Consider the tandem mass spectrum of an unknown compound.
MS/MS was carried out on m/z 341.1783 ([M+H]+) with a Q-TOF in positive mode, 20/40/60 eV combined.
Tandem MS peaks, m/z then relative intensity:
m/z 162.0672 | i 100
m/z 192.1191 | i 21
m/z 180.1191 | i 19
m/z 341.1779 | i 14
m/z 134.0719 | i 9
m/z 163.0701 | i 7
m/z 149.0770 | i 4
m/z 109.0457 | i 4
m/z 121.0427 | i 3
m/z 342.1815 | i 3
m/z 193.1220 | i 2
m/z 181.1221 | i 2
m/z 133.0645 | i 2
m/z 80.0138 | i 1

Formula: C19H21FN4O
Smiles: COc1ccc2nc(CN3CCC(c4cccc(F)c4)CC3)[nH]c2n1
